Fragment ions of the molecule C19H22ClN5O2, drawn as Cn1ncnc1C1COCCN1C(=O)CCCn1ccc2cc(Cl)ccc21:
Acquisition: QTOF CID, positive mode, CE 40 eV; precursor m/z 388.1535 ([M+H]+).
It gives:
69.034	4	C4H5O+
84.056	44	C3H6N3+
86.061	21	C4H8NO+
112.076	10	C6H10NO+
152.026	4	C8H7ClN+
152.083	3
154.087	26	C8H12NO2+
157.089	8	C11H11N+
164.026	13	C9H7ClN+
167.074	11	C12H9N+
169.109	5	C7H13N4O+
185.084	3
191.049	2
192.058	8	C11H11ClN+
202.042	59	C12H9ClN+
220.053	100	C12H11ClNO+
237.135	28	C11H17N4O2+
